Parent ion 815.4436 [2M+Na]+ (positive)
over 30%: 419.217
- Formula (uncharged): C21H28N6O2
- Instrument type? Bruker timsTOF Pro 2
- Energy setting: 60 eV
- Collision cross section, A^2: 287.3
